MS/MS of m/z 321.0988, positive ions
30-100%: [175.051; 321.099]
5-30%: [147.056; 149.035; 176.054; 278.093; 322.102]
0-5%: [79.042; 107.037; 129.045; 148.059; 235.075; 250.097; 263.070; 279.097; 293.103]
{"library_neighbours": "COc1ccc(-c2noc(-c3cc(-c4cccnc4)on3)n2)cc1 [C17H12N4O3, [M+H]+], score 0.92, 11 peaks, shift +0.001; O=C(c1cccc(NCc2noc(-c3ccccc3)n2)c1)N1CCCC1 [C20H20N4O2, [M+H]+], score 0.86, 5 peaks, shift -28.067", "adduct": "[M+H]+", "formula": "C17H12N4O3", "fragments": "175.051 C9H7N2O2+; 147.056 C8H7N2O+", "name": "4-{3-[3-(4-methoxyphenyl)-1,2,4-oxadiazol-5-yl]-1,2-oxazol-5-yl}pyridine", "smiles": "COc1ccc(-c2noc(-c3cc(-c4ccncc4)on3)n2)cc1", "instrument": "Bruker timsTOF Pro 2", "collision_energy": "20 eV", "ccs": "189.9"}
